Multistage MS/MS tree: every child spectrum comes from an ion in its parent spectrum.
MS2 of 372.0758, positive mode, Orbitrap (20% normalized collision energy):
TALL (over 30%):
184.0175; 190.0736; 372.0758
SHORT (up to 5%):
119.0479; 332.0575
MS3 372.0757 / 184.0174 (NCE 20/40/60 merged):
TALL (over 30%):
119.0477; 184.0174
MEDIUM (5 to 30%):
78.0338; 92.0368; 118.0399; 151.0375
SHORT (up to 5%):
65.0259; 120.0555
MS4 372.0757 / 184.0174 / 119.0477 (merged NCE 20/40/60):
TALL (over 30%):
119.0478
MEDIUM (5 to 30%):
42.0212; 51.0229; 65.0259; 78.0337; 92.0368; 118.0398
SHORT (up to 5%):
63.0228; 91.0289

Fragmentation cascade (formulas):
C16H14N5O4S+, minus C10H8N2O2 gives C6H6N3O2S+, minus HO2S gives C6H5N3+
adduct: [M+H]+
formula: C16H13N5O4S
smiles: N#CCN(c1ccc2c(c1)OCCO2)S(=O)(=O)c1ccc2nncn2c1
name: N-(CYANOMETHYL)-N-(2,3-DIHYDRO-1,4-BENZODIOXIN-6-YL)-[1,2,4]TRIAZOLO[4,3-A]PYRIDINE-6-SULFONAMIDE
